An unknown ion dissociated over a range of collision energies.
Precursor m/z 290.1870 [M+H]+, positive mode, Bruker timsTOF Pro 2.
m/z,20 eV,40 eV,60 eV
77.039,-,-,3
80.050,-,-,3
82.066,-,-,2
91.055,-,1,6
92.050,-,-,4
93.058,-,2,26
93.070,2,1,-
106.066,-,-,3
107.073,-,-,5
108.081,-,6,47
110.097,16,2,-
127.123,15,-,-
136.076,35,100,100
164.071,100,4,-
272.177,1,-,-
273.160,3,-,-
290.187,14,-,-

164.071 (C9H10NO2+) dominates at low energy and 136.076 (C8H10NO+) at high energy.
1. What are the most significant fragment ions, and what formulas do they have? 164.071 C9H10NO2+; 136.076 C8H10NO+; 127.123 C7H15N2+; 110.097 C7H12N+; 108.081 C7H10N+; 93.058 C6H7N+
2. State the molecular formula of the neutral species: C16H23N3O2
3. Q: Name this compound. N-{3-aminospiro[3.3]heptan-1-yl}-2-(4,6-dimethyl-2-oxo-1,2-dihydropyridin-3-yl)acetamide
4. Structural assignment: Cc1cc(C)c(CC(=O)NC2CC(N)C23CCC3)c(=O)[nH]1
